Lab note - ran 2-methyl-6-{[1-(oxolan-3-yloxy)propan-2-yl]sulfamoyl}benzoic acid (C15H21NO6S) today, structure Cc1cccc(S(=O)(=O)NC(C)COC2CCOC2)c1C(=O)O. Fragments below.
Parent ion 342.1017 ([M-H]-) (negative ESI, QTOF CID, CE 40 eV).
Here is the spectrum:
210.060 / 1000 <C10H12NO2S->, 155.017 / 633 <C7H7O2S->, 170.028 / 517 <C7H8NO2S->, 298.112 / 417 <C14H20NO4S->, 87.045 / 254 <C4H7O2->, 146.099 / 182, 228.072 / 168 <C10H14NO3S->, 167.017 / 166 <C8H7O2S->
